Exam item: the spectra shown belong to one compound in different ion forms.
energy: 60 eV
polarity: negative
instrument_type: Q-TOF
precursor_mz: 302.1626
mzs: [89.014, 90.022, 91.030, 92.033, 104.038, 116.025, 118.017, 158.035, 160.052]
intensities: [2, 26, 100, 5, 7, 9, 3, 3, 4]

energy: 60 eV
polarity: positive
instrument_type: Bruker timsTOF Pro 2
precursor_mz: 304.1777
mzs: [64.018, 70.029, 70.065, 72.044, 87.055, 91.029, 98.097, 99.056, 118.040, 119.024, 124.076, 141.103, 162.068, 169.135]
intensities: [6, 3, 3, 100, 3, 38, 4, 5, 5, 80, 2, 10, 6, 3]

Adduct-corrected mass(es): 303.1699 from 302.1626 as [M-H]-, 303.1704 from 304.1777 as [M+H]+.
Formula	C15H21N5O2
Fragments	from the [M-H]- precursor, 160.052 C8H6N3O-; 116.025 C6H2N3-; 104.038 C6H4N2-; 91.030 C5H3N2-; 90.022 C5H2N2-
Smiles	CN(C)C(=O)N1CCN(C(=O)c2cc(C#N)c[nH]2)C(C)(C)C1
